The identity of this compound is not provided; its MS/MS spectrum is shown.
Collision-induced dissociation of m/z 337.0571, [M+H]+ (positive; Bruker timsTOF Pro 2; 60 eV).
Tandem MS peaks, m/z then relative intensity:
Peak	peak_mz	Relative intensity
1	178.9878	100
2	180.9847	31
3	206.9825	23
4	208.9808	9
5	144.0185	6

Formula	C13H12ClF3N2O3
Smiles	Clc1cc(C(=O)N2CCOC(C(N)=O)C2)cc(C(F)(F)F)c1
